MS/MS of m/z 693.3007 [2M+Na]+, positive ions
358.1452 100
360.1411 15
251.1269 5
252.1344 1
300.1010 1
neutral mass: 335.1555
formula: C18H25NO3S
fragments: 358.1452 C18H25NNaO3S+
groups: amide, methoxy, benzene ring
smiles: COCCS(=O)Cc1cccc(NC(=O)C2CC3CCC2C3)c1
name: N-{3-[(2-methoxyethanesulfinyl)methyl]phenyl}bicyclo[2.2.1]heptane-2-carboxamide
instrument: Bruker timsTOF Pro 2
collision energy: 40 eV
ccs: 254.8
